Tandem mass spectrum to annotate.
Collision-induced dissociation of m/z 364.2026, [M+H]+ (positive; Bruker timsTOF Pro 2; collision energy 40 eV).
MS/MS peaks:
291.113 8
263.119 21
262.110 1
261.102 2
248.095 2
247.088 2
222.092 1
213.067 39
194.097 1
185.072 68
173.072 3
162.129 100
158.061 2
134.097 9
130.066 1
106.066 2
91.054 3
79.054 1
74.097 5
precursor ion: C22H26N3O2+
formula: C22H25N3O2
groups: amide, tertiary amine, benzene ring
smiles: CCN(CC)C(C(=O)Nc1cc(-c2ncco2)ccc1C)c1ccccc1
